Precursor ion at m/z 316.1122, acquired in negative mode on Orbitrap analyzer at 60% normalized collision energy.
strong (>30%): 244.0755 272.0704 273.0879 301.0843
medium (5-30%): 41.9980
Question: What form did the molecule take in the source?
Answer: [M-H]-
Question: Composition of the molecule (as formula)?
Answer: C16H19N3O2S
Question: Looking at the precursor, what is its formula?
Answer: C16H18N3O2S-
Question: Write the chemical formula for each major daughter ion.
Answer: 41.9980 CNO-
Question: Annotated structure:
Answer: CC(C)(C)c1ccc(NC(=O)CSc2nccc(=O)[nH]2)cc1
